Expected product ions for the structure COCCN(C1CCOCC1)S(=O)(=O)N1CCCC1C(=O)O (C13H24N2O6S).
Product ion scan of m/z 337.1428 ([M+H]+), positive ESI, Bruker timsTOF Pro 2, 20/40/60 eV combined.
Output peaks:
207.080 100 C7H15N2O3S+
265.086 74 C9H17N2O5S+
253.086 71 C8H17N2O5S+
150.022 61 C4H8NO3S+
70.066 60 C4H8N+
116.071 50 C5H10NO2+
85.065 38 C5H9O+
152.038 20 C4H10NO3S+
88.076 16 C4H10NO+
175.054 9 C6H11N2O2S+
221.060 8 C7H13N2O4S+
68.050 8 C4H6N+
67.055 6 C5H7+
194.048 5 C6H12NO4S+
128.071 5 C6H10NO2+
337.144 5 C13H25N2O6S+
Ion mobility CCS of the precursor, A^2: 168.2
